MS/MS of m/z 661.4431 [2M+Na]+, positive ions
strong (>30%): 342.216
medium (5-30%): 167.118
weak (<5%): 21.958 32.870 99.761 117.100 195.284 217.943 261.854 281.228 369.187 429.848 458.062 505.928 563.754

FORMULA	C18H29N3O2
SMILES	Cc1cc(C)cc(CCNC(=O)N(C)CCN2CCOCC2)c1
INSTRUMENT	Bruker timsTOF Pro 2
COLLISION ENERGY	stepped 20/40/60 eV
CCS	254.7
